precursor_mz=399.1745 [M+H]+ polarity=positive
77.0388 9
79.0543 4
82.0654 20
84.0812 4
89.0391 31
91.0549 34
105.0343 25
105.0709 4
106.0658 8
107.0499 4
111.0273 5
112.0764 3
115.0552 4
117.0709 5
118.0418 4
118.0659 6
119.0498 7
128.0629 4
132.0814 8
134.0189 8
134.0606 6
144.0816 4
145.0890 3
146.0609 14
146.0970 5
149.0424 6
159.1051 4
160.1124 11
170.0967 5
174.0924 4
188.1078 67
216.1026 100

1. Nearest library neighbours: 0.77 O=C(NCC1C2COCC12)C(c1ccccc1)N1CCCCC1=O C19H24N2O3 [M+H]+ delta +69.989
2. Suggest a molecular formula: C22H26N2O3S
3. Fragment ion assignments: 216.1026 C13H14NO2+; 188.1078 C12H14NO+; 91.0549 C7H7+
4. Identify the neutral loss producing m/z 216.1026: C9H13NOS
5. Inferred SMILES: CC1(CNC(=O)c2ccc(CN3CCCCC3=O)cc2)OCCc2sccc21
6. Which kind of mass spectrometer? Bruker timsTOF Pro 2
7. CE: 60 eV
8. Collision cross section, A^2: 202.1
